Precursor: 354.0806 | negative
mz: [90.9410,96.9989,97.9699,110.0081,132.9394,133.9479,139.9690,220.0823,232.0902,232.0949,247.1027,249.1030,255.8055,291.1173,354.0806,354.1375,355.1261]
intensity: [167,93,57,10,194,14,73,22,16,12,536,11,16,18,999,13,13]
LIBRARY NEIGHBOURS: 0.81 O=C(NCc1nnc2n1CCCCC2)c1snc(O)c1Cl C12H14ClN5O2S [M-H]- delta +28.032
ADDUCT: [M-H]-
FORMULA: C14H18ClN5O2S
FRAGMENTS: 132.9394 C3ClNOS-, 97.9699 C3NOS-
NAME: 4-chloro-3-hydroxy-N-(3-{5H,6H,7H,8H,9H-[1,2,4]triazolo[4,3-a]azepin-3-yl}propyl)-1,2-thiazole-5-carboxamide
SMILES: Oc1nsc(C(=O)NCCCc2nnc3n2CCCCC3)c1Cl
INSTRUMENT: Bruker timsTOF Pro 2
COLLISION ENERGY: 40 eV
CCS: 178.9
